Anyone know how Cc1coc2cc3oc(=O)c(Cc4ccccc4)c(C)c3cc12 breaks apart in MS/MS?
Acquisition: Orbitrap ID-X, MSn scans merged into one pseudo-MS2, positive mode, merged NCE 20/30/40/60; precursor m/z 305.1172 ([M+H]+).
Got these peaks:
strong (>30%): 128.0619 199.0752 [C13H11O2+] 227.0706 [C14H11O3+]
medium (5-30%): 102.0462 115.0541 143.0854 152.0619 153.0697 171.0804 [C12H11O+] 305.1191
weak (<5%): 55.0178 78.0463 [C6H6+] 91.0541 [C7H7+] 127.0541 129.0698 141.0697 145.0647 154.0775
